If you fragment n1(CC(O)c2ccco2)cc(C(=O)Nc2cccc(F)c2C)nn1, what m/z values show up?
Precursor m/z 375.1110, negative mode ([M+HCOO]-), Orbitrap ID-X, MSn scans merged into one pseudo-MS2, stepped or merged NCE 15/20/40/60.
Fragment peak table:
strong (>30%): 65.9985 176.0352 124.0568 44.9979 301.0991
medium (5-30%): 329.1050 52.0192 219.0686
